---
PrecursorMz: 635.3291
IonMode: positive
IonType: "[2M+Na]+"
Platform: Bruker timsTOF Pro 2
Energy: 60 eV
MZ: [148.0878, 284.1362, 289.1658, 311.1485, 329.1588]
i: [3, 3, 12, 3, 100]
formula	C15H22N4O3
groups	amide; methoxy; pyrrolidine; pyrazole
smiles	CNC(=O)C1(COC)CCCN1C(=O)c1cnn(C2CC2)c1
